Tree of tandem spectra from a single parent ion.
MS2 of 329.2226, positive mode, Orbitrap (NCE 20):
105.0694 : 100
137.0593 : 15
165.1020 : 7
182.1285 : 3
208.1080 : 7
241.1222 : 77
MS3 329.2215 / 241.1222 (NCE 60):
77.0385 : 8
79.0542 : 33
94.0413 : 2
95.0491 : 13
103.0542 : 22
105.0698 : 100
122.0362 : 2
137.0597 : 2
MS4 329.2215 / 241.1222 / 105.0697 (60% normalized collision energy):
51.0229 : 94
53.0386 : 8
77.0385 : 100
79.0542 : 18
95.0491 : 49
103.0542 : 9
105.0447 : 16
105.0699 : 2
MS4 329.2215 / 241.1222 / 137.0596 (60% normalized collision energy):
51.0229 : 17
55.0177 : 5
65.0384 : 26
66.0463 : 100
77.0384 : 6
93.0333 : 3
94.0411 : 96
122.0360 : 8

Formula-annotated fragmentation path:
C20H29N2O2+, minus C4H12N2 gives C16H17O2+, minus C8H8O2 gives C8H9+
C20H29N2O2+, minus C4H12N2 gives C16H17O2+, minus C8H8 gives C8H9O2+
Question: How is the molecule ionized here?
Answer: [M+H]+
Question: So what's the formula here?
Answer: C20H28N2O2
Question: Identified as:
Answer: N-[2-(dimethylamino)ethyl]-N-[3-methoxy-4-(2-phenylethoxy)benzyl]amine
Question: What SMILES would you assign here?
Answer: COc1cc(CNCCN(C)C)ccc1OCCc1ccccc1
